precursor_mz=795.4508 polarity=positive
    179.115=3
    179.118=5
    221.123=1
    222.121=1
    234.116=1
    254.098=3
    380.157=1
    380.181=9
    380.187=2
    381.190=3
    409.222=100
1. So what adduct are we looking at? [2M+Na]+
2. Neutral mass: 386.2318
3. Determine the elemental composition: C21H30N4O3
4. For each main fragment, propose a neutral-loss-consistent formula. 409.222 C21H30N4NaO3+
5. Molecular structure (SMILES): CCOc1cccc2[nH]cc(CCNC(=O)N3CCCC(CNC(C)=O)C3)c12
6. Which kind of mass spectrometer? Bruker timsTOF Pro 2
7. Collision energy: 60 eV
8. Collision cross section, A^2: 273.4
